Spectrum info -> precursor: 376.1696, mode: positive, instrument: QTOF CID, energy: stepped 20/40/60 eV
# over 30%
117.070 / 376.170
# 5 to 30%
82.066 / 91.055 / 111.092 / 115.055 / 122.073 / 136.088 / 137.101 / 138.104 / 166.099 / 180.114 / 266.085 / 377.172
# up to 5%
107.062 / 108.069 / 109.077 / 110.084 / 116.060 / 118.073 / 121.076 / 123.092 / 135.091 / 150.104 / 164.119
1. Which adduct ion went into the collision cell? [M+H]+
2. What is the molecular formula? C19H25N3O3S
3. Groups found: sulfonamide, benzene ring, morpholine, pyrazole
4. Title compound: rac-4-{[(1R,2S)-2-phenylcyclopropyl]sulfonyl}-3-(1,3,5-trimethyl-1H-pyrazol-4-yl)morpholine
5. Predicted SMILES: Cc1nn(C)c(C)c1C1COCCN1S(=O)(=O)C1CC1c1ccccc1
